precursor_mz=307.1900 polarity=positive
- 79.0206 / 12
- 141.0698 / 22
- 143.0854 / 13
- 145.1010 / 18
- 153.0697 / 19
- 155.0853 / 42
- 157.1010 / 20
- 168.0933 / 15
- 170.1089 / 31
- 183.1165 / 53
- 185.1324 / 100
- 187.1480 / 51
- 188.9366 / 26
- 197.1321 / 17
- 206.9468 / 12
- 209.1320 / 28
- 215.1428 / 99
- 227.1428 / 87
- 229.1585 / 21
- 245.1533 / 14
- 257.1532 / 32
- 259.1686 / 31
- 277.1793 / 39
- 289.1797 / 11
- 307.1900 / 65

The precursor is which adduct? [M+H]+
Based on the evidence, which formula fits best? C18H26O4
Fragment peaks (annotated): 277.1793 C17H25O3+, 257.1532 C17H21O2+, 227.1428 C16H19O+, 215.1428 C15H19O+, 187.1480 C14H19+, 185.1324 C14H17+, 183.1165 C14H15+, 155.0853 C12H11+
Substructure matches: ester; ketone; methoxy
Tentative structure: COC(=O)CCC1(C)C(C)=CC(=O)C23COCC2CCCC13
Instrument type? Orbitrap ID-X, MSn scans merged into one pseudo-MS2
Which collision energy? merged NCE 20/30/40/60
